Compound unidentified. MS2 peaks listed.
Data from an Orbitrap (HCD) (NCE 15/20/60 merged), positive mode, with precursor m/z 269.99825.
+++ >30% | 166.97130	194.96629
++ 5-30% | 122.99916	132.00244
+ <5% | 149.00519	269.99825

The [M+H]+ assignment implies a neutral mass of 269.99825 - 1.0073 = 268.9910 Da.
Mass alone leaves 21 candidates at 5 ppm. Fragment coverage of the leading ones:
C10H8NO4PS -0.7 ppm, 100%
C11H8ClNO3S -1.4 ppm, 100%
C5H7ClF3NO6 -1.6 ppm, 91%
C6H9Cl2N5OS +1.8 ppm, 61%
C6H5F2N3O5S -3.1 ppm, 66%
Tie-break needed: C11H8ClNO3S = C10H8NO4PS on fragment coverage. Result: C11H8ClNO3S (-1.4 ppm, RDBE 8).
Major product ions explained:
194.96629 C9H4ClOS+, loss of glycine (C2H5NO2)
166.97130 C8H4ClS+, loss of C3H5NO3
132.00244 C8H4S+, loss of C3H5ClNO3
Output: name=[(3-Chloro-benzo[b]thiophene-2-carbonyl)-amino]-acetic acid; formula=C11H8ClNO3S; smiles=O=C(O)CNC(=O)c1sc2ccccc2c1Cl
